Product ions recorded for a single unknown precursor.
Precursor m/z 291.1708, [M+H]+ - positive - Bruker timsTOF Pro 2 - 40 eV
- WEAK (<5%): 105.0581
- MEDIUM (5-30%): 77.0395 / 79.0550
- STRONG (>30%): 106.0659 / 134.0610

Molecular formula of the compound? C16H22N2O3. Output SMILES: O=C(NC1CC(O)C12CCOCC2)c1cc[nH]c1C1CC1.
